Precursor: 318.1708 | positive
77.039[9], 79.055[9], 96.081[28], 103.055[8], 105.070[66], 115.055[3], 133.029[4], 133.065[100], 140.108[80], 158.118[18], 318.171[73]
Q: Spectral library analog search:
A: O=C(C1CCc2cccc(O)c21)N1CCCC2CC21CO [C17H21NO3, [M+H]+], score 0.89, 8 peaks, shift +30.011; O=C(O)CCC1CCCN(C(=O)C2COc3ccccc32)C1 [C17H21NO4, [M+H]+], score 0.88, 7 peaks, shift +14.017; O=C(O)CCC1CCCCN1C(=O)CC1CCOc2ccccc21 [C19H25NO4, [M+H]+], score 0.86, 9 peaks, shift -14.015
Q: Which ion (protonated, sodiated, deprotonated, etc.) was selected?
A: [M+H]+
Q: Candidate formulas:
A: C19H19N5 (-1.6 ppm), C18H23NO4 (+2.6 ppm), C16H28FNS2 (-3.8 ppm), C12H24N5O3P (+5.8 ppm), C8H25Cl2N9 (+8.0 ppm); 25 CHNOPSFCl formulas within 10 ppm
Q: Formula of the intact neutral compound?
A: C18H23NO4
Q: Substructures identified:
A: carboxylic acid; amide; benzene ring; piperidine
Q: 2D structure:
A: C1(C(=O)N2CCCC(CCC(=O)O)C2)CCOc2ccccc21
Q: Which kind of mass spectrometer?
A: Bruker timsTOF Pro 2
Q: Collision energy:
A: stepped 20/40/60 eV
Q: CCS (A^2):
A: 172.9
